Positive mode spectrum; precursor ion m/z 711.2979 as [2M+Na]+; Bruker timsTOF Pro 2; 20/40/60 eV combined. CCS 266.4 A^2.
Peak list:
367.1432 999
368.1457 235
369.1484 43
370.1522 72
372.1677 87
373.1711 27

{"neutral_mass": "344.1536", "formula": "C19H21FN2O3", "precursor_ion": "C38H42F2N4NaO6+"}
